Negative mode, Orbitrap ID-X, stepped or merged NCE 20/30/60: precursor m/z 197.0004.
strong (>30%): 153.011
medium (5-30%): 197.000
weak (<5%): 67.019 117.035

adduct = [M-H]-
candidate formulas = C5H5F3N2OS (+1.1 ppm), C7H9ClF2S (-2.4 ppm), C9H7ClO3 (-3.5 ppm); 6 CHNOPSFCl formulas within 5 ppm
formula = C9H7ClO3
fragments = 153.011 C8H6ClO-
groups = carboxylic acid, benzene ring, aryl chloride
smiles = O=C(O)C1Cc2cc(Cl)ccc2O1
